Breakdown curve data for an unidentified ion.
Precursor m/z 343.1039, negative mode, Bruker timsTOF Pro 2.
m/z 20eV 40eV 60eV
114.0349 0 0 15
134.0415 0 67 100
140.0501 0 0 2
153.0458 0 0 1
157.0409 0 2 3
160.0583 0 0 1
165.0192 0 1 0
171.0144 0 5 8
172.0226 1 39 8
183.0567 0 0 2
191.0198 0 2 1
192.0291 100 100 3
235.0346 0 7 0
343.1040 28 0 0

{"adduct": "[M-H]-", "formula": "C17H17FN4OS", "smiles": "Cn1nccc1CCNC(=O)c1cnc(Cc2ccccc2F)s1"}
